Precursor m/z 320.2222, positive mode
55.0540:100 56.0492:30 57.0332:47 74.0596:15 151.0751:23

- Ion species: [M+H]+
- Formula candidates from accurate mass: C19H29NO3 (+0.6 ppm), C12H29N7OS (-1.6 ppm), C16H30FNO4 (-3.0 ppm), C14H30ClN5O (+3.2 ppm), C13H30N5O2P (+3.8 ppm); 6 CHNOPSFCl formulas within 5 ppm
- Proposed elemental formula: C19H29NO3
- Fragment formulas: 57.0332 C3H5O+; 56.0492 C3H6N+; 55.0540 C4H7+
- Propose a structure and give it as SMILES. CCC(=O)c1ccc(OCC(O)CNC2CCCCCC2)cc1
- Instrument: Orbitrap ID-X
- Energy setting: NCE 60%
